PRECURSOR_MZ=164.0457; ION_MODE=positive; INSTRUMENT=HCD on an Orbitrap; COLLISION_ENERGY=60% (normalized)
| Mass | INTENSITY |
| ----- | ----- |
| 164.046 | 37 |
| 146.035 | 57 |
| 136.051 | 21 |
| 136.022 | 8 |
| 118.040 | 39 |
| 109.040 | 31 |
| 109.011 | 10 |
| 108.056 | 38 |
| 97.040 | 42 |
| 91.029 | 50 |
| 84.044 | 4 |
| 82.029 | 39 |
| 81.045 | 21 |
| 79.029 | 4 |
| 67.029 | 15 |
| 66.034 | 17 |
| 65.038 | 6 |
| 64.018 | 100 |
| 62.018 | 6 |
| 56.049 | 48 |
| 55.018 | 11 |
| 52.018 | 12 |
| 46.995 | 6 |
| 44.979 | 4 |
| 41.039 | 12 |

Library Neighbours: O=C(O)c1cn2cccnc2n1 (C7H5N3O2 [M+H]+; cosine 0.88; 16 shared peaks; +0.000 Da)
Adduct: [M+H]+
Neutral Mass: 163.0382
Formula: C7H5N3O2
Groups: carboxylic acid, pyrazole, pyrimidine
Smiles: O=C(O)c1cnn2cccnc12
